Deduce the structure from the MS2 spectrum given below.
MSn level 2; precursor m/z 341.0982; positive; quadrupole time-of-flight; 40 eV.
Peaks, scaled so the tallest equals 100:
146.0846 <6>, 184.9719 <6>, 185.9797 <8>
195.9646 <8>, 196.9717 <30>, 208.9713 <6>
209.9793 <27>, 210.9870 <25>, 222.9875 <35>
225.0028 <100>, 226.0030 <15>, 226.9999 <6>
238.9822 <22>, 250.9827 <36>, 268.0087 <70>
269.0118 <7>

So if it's [M+H]+, the molecule itself is 341.0982 - 1.0073 = 340.0909 Da.
Allowing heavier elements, C14H21BrN4O fits at +3.1 ppm (RDBE 6).
What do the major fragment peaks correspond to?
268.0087 C10H11BrN3O+, loss of C4H11N
250.9827 C10H8BrN2O+, loss of C4H14N2
225.0028 C9H10BrN2+, loss of C5H12N2O
222.9875 C9H8BrN2+, loss of C5H14N2O
210.9870 C8H8BrN2+, loss of C6H14N2O
209.9793 C8H7BrN2+, loss of C6H15N2O
196.9717 C7H6BrN2+, loss of C7H16N2O
Fragment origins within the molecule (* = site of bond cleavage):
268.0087 *C(=O)N1CCCC(c2ncc(Br)cn2)C1
225.0028 *CCCC(C*)c1ncc(Br)cn1
222.9875 *CCCC(C*)c1ncc(Br)cn1
Compound: CC(C)N(C)C(=O)N1CCCC(c2ncc(Br)cn2)C1; Formula: C14H21BrN4O
Record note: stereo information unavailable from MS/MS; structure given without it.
